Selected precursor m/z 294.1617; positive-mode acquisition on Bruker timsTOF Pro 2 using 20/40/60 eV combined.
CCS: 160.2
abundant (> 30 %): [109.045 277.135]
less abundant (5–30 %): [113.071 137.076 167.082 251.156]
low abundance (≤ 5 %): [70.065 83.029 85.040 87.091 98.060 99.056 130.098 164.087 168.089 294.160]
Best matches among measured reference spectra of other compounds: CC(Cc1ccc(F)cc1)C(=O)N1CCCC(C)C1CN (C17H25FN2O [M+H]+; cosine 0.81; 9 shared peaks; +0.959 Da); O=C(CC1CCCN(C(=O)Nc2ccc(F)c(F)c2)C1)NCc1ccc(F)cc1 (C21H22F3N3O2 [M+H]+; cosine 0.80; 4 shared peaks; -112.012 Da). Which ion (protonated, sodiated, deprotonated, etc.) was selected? [M+H]+. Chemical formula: C15H20FN3O2. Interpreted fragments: 277.135 C15H18FN2O2+; 251.156 C14H20FN2O+; 168.089 C8H12N2O2+; 167.082 C8H11N2O2+; 137.076 C9H10F+; 113.071 C5H9N2O+; 109.045 C7H6F+; 70.065 C4H8N+. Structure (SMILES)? CC(Cc1cccc(F)c1)C(=O)NC1CCN(C(N)=O)C1.
